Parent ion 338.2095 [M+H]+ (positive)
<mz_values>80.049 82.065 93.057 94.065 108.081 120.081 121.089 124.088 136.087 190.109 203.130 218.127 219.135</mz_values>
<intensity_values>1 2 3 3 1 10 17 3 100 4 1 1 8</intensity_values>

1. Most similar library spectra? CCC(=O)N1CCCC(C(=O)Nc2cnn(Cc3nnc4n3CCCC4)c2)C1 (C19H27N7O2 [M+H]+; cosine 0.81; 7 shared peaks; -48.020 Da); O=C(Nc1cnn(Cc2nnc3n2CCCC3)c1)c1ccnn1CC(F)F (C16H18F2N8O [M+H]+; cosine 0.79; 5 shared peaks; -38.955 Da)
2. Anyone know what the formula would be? C18H23N7
3. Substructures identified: pyridine; pyrazole
4. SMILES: Cc1cnccc1C(C)Nc1cnn(Cc2nnc3n2CCCC3)c1
5. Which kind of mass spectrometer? Bruker timsTOF Pro 2
6. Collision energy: 40 eV
7. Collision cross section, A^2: 174.9
